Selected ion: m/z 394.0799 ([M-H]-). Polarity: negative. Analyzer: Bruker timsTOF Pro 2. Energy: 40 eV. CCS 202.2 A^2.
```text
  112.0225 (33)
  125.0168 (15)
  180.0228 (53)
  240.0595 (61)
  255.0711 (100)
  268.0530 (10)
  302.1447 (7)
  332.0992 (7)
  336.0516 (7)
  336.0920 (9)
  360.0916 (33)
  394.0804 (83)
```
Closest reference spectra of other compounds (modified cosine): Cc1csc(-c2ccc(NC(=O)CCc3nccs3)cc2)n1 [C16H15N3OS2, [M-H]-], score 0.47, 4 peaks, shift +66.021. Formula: C19H17N5OS2. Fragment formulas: 255.0711 C13H11N4S-, 240.0595 C13H10N3S-, 125.0168 C5H5N2S-, 112.0225 C5H6NS-. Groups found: amide, benzene ring, imidazole, thiazole. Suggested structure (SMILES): Cc1nc(C(=O)Nc2nc(-c3ccccc3)c(-c3nccn3C)s2)c(C)s1.
